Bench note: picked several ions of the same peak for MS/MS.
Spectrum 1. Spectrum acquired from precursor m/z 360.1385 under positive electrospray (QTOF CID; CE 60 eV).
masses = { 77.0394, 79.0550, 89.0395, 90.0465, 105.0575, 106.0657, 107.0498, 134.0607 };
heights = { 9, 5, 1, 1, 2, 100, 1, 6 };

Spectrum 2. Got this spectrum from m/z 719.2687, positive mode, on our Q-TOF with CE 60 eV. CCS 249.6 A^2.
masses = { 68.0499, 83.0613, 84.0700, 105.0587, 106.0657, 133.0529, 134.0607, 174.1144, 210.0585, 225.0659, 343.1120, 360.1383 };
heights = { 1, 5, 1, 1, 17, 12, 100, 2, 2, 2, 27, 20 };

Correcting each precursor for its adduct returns 359.1312 from 360.1385 as [M+H]+, 359.1307 from 719.2687 as [2M+H]+.
formula	C18H21N3O3S
fragments	from the [M+H]+ precursor, 134.0607 C8H8NO+, 106.0657 C7H8N+, 79.0550 C6H7+, 77.0394 C6H5+
smiles	NC(=O)c1ccc(CNC2CCN(S(=O)(=O)c3ccccc3)C2)cc1
